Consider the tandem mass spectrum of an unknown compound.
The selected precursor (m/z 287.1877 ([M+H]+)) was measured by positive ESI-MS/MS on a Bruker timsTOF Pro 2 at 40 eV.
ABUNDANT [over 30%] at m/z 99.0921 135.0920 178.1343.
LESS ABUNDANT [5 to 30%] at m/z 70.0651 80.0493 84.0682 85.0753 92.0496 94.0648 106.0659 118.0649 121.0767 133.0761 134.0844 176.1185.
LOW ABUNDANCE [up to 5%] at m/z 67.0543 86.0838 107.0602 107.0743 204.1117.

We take [M+H]+, so the intact neutral weighs 287.1877 - 1.0073 = 286.1804 Da.
Against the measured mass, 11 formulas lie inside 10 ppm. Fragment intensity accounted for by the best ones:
C13H23FN4O2 -0.3 ppm, 92%
C14H27N2O2P -2.1 ppm, 96%
C16H22N4O +3.7 ppm, 100%
C9H19FN10 +9.1 ppm, 100%
Fragment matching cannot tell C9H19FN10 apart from C16H22N4O; the correct formula is C16H22N4O (+3.7 ppm, RDBE 8).
Identify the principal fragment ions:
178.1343 C10H16N3+, loss of C6H7NO
176.1185 C10H14N3+, loss of C6H9NO
135.0920 C8H11N2+, loss of C8H12N2O
99.0921 C5H11N2+, loss of C11H12N2O
92.0496 C6H6N+, loss of C10H17N3O
Likely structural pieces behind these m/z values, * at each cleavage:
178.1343 *N1CCN(Cc2ccccn2)CC1
176.1185 *N1CCN(Cc2ccccn2)CC1
99.0921 *CN1CCN(*)CC1
92.0496 *Cc1ccccn1
All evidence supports C16H22N4O with the connectivity O=C(NC1CC=CC1)N1CCN(Cc2ccccn2)CC1.
